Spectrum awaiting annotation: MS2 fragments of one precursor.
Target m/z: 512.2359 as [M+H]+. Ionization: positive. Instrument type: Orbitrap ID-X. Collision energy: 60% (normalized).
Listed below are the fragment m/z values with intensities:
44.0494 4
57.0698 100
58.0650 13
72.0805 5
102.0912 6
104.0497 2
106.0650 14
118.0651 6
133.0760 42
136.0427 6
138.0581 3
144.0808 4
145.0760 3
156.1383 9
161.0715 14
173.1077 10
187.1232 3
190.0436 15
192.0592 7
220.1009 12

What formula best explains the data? C23H37N5O4S2. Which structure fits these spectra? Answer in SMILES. CCNCCS(=O)(=O)NCC1(c2ccccc2)SC(NC(=O)C(C)(C)C)=NN1C(=O)C(C)(C)C. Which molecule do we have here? Litronesib.
